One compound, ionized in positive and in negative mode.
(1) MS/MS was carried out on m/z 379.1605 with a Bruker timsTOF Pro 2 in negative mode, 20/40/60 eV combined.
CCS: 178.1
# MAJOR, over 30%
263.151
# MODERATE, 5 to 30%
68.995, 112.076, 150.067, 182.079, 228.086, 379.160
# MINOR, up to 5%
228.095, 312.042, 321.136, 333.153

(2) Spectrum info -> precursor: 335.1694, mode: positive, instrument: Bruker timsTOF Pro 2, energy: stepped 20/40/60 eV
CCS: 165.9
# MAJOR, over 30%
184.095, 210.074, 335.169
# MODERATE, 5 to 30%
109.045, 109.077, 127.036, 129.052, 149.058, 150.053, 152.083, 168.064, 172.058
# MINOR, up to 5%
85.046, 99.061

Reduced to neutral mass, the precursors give 334.1623 from 379.1605 as [M+HCOO]-; 334.1621 from 335.1694 as [M+H]+.
Formula	C14H21F3N4O2
Fragments	from the [M+HCOO]- precursor, 263.151 C13H19N4O2-; 182.079 C7H11F3NO-; 150.067 C7H8N3O-; 112.076 C6H10NO-; 68.995 CF3-
Smiles	Cn1cc(CCNC(=O)N2CCC(C(O)C(F)(F)F)CC2)cn1
Name	N-[2-(1-methyl-1H-pyrazol-4-yl)ethyl]-4-(2,2,2-trifluoro-1-hydroxyethyl)piperidine-1-carboxamide
